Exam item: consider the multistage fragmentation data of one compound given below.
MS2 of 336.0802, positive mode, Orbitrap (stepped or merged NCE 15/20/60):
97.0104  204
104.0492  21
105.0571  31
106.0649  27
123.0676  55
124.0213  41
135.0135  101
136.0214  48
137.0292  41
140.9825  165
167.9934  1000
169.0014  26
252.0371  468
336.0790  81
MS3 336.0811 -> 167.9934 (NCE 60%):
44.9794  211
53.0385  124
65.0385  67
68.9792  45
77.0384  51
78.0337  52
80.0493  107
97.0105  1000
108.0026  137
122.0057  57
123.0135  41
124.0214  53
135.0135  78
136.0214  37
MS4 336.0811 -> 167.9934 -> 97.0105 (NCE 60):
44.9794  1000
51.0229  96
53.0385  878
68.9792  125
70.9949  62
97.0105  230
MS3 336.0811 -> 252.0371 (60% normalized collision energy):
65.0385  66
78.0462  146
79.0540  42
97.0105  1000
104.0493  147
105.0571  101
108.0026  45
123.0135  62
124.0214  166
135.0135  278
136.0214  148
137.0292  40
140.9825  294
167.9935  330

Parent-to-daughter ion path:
C11H14N9S2+ -(C4H8N8)-> C7H6NS2+
C11H14N9S2+ -(C2H4N4)-> C9H10N5S2+
ADDUCT: [M+H]+
FORMULA: C11H13N9S2
SMILES: c1cc(CSc2nnnn2C)nc(CSc2nnnn2C)c1
